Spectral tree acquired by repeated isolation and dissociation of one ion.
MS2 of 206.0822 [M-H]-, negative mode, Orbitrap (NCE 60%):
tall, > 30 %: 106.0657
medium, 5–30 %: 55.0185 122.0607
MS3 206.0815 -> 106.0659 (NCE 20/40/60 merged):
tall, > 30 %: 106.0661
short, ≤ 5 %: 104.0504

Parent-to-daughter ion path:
C11H12NO3- -(C4H4O3)-> C7H8N-
Molecular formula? C11H13NO3. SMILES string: CCC(=O)Nc1ccc(C)cc1C(=O)O.
